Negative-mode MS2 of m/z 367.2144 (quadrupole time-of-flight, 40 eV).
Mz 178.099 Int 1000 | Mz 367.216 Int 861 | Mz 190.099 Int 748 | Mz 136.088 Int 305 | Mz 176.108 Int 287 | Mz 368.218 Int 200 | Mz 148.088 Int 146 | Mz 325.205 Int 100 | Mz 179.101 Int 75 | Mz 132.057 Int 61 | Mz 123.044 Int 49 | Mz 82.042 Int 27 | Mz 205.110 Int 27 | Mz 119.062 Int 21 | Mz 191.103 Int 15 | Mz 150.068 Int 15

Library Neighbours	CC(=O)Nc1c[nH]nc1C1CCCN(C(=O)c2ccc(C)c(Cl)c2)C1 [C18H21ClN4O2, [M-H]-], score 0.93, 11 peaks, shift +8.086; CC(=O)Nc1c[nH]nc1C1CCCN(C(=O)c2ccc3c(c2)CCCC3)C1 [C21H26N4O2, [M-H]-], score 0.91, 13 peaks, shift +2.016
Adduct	[M-H]-
Formula	C21H28N4O2
Precursor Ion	C21H27N4O2-
Fragments	325.205 C19H25N4O-; 190.099 C10H12N3O-; 178.099 C9H12N3O-; 176.108 C11H14NO-; 148.088 C8H10N3-; 136.088 C7H10N3-; 132.057 C7H6N3-
Neutral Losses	C2H2O (ketene) to 325.205
Groups	amide, benzene ring, piperidine, pyrazole
Smiles	CC(=O)Nc1c[nH]nc1C1CCCN(C(=O)c2ccc(C(C)(C)C)cc2)C1
